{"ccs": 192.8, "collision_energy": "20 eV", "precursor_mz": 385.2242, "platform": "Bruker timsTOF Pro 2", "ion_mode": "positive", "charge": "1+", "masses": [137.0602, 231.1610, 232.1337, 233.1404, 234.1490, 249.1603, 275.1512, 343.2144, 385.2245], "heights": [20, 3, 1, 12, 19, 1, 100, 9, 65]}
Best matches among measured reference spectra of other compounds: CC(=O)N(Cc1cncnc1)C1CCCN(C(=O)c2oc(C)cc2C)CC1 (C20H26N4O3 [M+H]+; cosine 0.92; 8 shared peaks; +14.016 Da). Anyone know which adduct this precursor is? [M+H]+. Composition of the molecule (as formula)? C21H28N4O3. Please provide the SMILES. CCc1cc(C)c(C(=O)N2CCCC(N(Cc3cncnc3)C(C)=O)CC2)o1. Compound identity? N-[1-(5-ethyl-3-methylfuran-2-carbonyl)azepan-4-yl]-N-[(pyrimidin-5-yl)methyl]acetamide.
